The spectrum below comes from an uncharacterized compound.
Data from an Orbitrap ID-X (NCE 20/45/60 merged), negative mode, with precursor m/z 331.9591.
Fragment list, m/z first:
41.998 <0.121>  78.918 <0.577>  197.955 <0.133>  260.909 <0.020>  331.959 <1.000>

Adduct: [M-H]-
Neutral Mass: 332.9670
Formula: C11H12BrNO4S
Rdbe: 6
Groups: amide, sulfonamide, benzene ring, aryl bromide
Smiles: O=C(NS(=O)(=O)C1CCOC1)c1ccc(Br)cc1
